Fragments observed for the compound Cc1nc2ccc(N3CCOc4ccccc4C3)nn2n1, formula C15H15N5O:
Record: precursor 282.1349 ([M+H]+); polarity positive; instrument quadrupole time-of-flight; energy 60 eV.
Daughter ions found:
135.0676 100%, 106.0536 42%, 79.0304 36%, 80.0507 31%, 108.0566 27%, 105.0453 26%
176.0938 24%, 91.0551 24%, 162.0782 24%, 77.0398 22%, 94.0412 19%, 81.0457 19%
103.0553 18%, 95.0488 15%, 131.0494 15%, 107.0489 15%, 79.0426 14%, 93.0458 14%
122.0719 13%, 148.0757 11%
